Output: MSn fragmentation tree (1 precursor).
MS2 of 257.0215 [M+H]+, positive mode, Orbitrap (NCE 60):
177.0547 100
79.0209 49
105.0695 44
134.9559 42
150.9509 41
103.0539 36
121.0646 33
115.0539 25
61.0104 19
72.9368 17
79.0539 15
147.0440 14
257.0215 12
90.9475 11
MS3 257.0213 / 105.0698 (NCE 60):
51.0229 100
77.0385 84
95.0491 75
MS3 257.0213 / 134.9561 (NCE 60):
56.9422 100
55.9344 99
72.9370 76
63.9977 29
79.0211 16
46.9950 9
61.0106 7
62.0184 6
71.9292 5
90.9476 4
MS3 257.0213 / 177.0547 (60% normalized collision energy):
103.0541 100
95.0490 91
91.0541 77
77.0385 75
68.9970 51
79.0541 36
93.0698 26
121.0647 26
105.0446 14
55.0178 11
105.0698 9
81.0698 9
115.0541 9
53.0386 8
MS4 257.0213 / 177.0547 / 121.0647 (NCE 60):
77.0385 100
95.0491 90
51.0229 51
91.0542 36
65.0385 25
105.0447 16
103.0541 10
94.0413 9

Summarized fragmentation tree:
C10H10O6P+, minus HO3P gives C10H9O3+, minus C2O2 gives C8H9O+
{"formula": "C10H9O6P", "smiles": "Cc1cc(=O)oc2cc(OP(=O)(O)O)ccc12", "name": "4-Methylumbelliferyl phosphate"}
